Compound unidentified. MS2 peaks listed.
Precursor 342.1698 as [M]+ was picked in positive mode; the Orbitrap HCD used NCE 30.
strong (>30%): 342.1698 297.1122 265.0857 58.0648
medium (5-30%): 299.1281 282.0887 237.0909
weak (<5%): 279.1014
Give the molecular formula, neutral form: C20H24NO4+. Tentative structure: COc1ccc2c(c1O)-c1c(O)c(OC)cc3c1C(C2)[N+](C)(C)CC3. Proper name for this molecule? Magnoflorine. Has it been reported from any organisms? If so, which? Thalictrum minus, Phellodendron amurense and 131 more.
